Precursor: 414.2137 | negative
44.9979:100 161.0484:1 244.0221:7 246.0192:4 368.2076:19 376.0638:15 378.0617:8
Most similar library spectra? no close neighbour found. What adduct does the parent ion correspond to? [M+HCOO]-. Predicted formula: C20H27N5O2. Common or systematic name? cilostazol. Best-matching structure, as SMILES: O=C1CCc2cc(OCCCCc3nnnn3C3CCCCC3)ccc2N1. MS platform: Orbitrap ID-X. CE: NCE 20%.
